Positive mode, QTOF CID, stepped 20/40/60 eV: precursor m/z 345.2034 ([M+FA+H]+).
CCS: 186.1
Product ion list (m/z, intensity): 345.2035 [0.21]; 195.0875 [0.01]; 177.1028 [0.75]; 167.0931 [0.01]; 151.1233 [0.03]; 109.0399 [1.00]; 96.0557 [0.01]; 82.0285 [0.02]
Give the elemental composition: C15H26N2O4
What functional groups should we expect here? amide; lactam; methoxy
What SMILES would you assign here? COCCN1CCCN(C(=O)CC2(COC)CC2)CC1=O
